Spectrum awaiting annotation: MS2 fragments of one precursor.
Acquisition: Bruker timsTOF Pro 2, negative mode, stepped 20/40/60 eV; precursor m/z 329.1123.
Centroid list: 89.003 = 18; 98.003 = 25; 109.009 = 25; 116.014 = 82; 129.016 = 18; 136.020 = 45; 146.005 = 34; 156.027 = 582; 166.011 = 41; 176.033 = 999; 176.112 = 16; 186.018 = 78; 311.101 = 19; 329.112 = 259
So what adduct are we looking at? [M-H]-. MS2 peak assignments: 186.018 C8H3F3NO-; 176.033 C7H5F3NO-; 166.011 C8H2F2NO-; 156.027 C7H4F2NO-; 136.020 C7H3FNO-; 116.014 C7H2NO-. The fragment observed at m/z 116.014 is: C7H2NO-. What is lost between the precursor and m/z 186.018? C7H13NO2. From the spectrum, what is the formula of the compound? C15H17F3N2O3. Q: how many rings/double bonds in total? 7. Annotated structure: CC(NC(=O)C1CCC1)C(=O)Nc1cc(C(F)(F)F)ccc1O.
